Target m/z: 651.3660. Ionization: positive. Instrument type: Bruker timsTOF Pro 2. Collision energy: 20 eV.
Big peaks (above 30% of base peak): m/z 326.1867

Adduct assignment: [2M+H]+. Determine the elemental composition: C19H23N3O2. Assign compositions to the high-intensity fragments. 326.1867 C19H24N3O2+.
